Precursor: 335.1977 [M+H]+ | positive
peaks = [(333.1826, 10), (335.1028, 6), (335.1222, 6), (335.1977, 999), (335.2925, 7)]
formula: C19H22N6
rdbe: 12
instrument: Orbitrap ID-X
collision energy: 20% (normalized)
